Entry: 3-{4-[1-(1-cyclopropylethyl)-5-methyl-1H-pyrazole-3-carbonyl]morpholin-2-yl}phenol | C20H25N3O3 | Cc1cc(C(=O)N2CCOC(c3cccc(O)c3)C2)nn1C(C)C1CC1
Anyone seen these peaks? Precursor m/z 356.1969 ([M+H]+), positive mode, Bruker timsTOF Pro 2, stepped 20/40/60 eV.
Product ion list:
109.0401 478 C5H5N2O+
152.0823 112 C7H10N3O+
162.0916 110 C10H12NO+
177.1026 314 C10H13N2O+
180.1023 325 C10H14NO2+
215.0821 196 C12H11N2O2+
288.1350 999 C15H18N3O3+
356.1976 456 C20H26N3O3+
